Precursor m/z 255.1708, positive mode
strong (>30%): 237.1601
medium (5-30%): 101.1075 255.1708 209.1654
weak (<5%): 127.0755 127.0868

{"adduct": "[M+H]+", "formula": "C13H22N2O3", "fragments": "237.1601 C13H21N2O2+, 209.1654 C12H21N2O+, 127.0755 C7H11O2+, 101.1075 C5H13N2+", "rdbe": "4", "groups": "carboxylic acid, amide, tertiary amine, piperazine", "smiles": "CN1CCN(C(=O)CC2(C(=O)O)CCCC2)CC1", "instrument": "Orbitrap ID-X", "collision_energy": "20% (normalized)"}
